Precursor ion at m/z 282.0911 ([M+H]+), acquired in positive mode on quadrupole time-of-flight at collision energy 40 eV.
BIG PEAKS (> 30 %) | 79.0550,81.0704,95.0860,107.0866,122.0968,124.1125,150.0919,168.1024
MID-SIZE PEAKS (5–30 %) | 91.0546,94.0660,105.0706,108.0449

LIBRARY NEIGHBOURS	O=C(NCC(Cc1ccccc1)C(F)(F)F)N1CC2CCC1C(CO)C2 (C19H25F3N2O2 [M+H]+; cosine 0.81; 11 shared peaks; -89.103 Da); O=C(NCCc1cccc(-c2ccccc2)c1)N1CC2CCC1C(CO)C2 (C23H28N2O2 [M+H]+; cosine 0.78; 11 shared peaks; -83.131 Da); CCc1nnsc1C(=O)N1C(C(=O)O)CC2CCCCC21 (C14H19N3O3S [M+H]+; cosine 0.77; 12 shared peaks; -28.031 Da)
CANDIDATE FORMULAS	C12H15N3O3S (+1.5 ppm), C11H20ClNO3S (-5.0 ppm), C14H13F2NO3 (-9.0 ppm); 32 CHNOPSFCl formulas within 10 ppm
FORMULA	C12H15N3O3S
FRAGMENTS	168.1024 C9H14NO2+; 150.0919 C9H12NO+; 124.1125 C8H14N+; 122.0968 C8H12N+; 107.0866 C8H11+; 95.0860 C7H11+; 81.0704 C6H9+; 79.0550 C6H7+
SMILES	O=C(O)C1CC2CCCCC2N1C(=O)c1cnns1
